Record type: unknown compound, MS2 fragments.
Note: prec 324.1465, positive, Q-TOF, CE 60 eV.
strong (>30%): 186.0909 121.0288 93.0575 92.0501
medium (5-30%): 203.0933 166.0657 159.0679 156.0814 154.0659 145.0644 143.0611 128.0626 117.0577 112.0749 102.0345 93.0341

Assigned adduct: [M+H]+. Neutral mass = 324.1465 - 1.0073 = 323.1392 Da.
Elemental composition C17H17N5O2 (+3.1 ppm, RDBE 12), picked from 34 formulas within 10 ppm.
Fragment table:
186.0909 C12H12NO+, loss of C5H6N4O
121.0288 C7H5O2+, loss of C10H13N5
93.0575 C6H7N+, loss of C11H11N4O2
93.0341 C6H5O+, loss of C11H13N5O
92.0501 C6H6N+, loss of C11H12N4O2
Observed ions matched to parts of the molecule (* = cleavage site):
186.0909 *c1cccc(OCc2cccnc2)c1
121.0288 *Oc1cccc(C(*)=O)c1
93.0575 *Cc1cccnc1
93.0341 *Oc1cccc(*)c1
Result: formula C17H17N5O2, SMILES Cc1nc(NC(=O)c2cccc(OCc3cccnc3)c2)nn1C
